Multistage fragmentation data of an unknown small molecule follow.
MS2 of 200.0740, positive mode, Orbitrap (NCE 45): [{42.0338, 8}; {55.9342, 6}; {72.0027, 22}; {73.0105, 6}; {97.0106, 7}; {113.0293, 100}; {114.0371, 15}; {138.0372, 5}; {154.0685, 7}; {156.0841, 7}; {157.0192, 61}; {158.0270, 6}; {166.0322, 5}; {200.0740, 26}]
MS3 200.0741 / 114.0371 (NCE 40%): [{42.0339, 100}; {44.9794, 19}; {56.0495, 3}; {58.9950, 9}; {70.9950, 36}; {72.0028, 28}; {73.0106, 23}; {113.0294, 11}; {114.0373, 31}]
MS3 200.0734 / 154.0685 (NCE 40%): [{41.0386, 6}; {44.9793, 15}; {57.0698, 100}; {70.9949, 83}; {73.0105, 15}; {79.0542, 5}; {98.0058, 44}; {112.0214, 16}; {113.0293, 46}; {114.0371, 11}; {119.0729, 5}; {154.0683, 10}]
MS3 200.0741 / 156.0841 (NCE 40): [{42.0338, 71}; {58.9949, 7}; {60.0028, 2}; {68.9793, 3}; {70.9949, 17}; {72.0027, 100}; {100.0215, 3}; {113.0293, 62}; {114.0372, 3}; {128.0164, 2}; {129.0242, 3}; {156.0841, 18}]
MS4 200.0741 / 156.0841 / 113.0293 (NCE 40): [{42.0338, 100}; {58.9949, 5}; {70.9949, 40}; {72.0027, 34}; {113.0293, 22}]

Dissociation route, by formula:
C9H14NO2S+, minus C4H6O2 gives C5H8NS+
C9H14NO2S+, minus CH2O2 gives C8H12NS+
C9H14NO2S+, minus CO2 gives C8H14NS+, minus C3H7 gives C5H7NS+
adduct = [M+H]+
formula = C9H13NO2S
smiles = Cc1nc(CC(C)C)c(C(=O)O)s1
